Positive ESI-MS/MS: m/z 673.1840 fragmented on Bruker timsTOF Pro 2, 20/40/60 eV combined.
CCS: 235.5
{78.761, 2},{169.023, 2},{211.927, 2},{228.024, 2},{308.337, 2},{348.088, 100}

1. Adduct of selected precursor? [2M+Na]+
2. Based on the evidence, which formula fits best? C15H19NO5S
3. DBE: 7
4. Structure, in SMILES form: O=C(O)c1ccc(CCC(=O)NCC2CCS(=O)(=O)C2)cc1
5. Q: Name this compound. 4-(2-{[(1,1-dioxo-1lambda6-thiolan-3-yl)methyl]carbamoyl}ethyl)benzoic acid
